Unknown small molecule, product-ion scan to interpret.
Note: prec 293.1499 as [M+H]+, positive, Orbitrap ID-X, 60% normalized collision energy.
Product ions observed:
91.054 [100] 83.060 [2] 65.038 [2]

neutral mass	292.1423
precursor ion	C15H21N2O4+
fragments	91.054 C7H7+
diagnostic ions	91.054 = benzyl/tropylium
formula	C15H20N2O4
rdbe	7
groups	ester; secondary amine; carbamate; benzene ring; piperazine
smiles	CCOC(=O)C1CNCCN1C(=O)OCc1ccccc1
